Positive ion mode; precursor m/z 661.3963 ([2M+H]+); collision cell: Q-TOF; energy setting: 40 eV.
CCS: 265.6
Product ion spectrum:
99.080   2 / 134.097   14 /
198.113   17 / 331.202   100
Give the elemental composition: C19H26N2O3. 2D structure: CCc1ccccc1N1CC(C(=O)NC(C)C2CCCO2)CC1=O.
